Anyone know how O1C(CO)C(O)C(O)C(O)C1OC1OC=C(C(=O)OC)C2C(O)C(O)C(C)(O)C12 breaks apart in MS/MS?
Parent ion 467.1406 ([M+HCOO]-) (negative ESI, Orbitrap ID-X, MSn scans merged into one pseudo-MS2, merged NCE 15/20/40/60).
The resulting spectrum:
s (above 30% of base peak) | 68.9981 73.0294 101.0243 259.0809 421.1329
m (5-30%) | 59.0136 111.0087 227.1281
